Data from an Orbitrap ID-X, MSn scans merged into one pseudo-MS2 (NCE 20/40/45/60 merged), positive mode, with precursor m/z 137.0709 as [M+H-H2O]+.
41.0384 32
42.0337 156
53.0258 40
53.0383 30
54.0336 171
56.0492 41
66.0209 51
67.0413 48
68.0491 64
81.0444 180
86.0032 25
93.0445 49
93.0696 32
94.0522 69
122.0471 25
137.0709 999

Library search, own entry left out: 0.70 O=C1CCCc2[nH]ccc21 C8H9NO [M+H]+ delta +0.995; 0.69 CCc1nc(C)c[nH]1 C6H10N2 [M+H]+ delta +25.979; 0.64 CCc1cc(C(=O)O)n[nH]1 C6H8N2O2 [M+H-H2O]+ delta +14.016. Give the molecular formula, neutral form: C7H10N2O2. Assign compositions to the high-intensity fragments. 94.0522 C5H6N2+, 81.0444 C4H5N2+, 66.0209 C3H2N2+. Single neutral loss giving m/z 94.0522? C2H3O. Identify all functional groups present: carboxylic acid, pyrazole. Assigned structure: CCc1cc(C(=O)O)nn1C.
